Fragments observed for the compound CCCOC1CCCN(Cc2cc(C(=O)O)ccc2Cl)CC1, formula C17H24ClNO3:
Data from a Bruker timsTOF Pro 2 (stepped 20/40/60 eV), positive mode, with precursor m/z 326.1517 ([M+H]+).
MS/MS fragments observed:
77.039 (6) (C6H5+)
113.015 (3) (C6H6Cl+)
123.000 (3) (C7H4Cl+)
125.016 (2) (C7H6Cl+)
141.010 (12) (C7H6ClO+)
169.005 (100) (C8H6ClO2+)
212.048 (16) (C10H11ClNO2+)
266.095 (36) (C14H17ClNO2+)
326.153 (52) (C17H25ClNO3+)
Ion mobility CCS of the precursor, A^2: 174.5
